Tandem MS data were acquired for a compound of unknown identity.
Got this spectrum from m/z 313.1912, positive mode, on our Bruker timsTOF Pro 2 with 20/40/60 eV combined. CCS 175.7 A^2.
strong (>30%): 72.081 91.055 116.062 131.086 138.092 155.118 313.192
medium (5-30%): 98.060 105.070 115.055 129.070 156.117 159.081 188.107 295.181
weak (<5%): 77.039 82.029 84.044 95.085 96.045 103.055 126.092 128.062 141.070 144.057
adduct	[M+H]+
formula	C19H24N2O2
smiles	C1C(=O)N(C2CC2)CC1CNC(=O)CC=Cc1ccc(C)cc1
